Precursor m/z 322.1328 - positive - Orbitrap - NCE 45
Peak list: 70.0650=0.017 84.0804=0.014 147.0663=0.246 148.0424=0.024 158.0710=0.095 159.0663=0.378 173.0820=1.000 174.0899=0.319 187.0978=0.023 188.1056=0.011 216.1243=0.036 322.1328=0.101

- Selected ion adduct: [M+H]+
- Molecular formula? C14H19N5O2S
- Predicted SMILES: CN(CC1CN(c2ncnc3[nH]ccc23)C1)S(=O)(=O)C1CC1
